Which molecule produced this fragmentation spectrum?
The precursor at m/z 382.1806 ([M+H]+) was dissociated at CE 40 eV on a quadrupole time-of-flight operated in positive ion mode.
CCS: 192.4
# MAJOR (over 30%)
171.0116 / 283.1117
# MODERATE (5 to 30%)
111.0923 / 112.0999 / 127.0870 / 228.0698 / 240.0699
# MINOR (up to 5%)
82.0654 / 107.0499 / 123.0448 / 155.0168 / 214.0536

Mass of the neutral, [M+H]+ basis: 382.1806 - 1.0073 = 381.1733 Da
Accurate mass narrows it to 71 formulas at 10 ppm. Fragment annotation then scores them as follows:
C11H27N9O2S2 +1.1 ppm, 100%
C18H27N3O4S +2.9 ppm, 100%
C13H28ClN7O2S +5.1 ppm, 100%
C19H20FN7O +5.2 ppm, 100%
Coverage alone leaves C18H27N3O4S and C11H27N9O2S2 tied. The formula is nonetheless C18H27N3O4S (+2.9 ppm, RDBE 7).
Fragment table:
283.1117 C13H19N2O3S+, loss of C5H9NO
240.0699 C11H14NO3S+, loss of C7H14N2O
228.0698 C10H14NO3S+, loss of C8H14N2O
171.0116 C7H7O3S+, loss of C11H21N3O
112.0999 C6H12N2+, loss of C12H16NO4S
Structural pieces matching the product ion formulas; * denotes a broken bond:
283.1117 *CN1CCCN(S(=O)(=O)c2ccc(OC)cc2)CC1
171.0116 *S(=O)(=O)c1ccc(OC)cc1
112.0999 *CN1CCCN(*)CC1
Output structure COc1ccc(S(=O)(=O)N2CCCN(CC(=O)N3CCCC3)CC2)cc1, formula C18H27N3O4S.
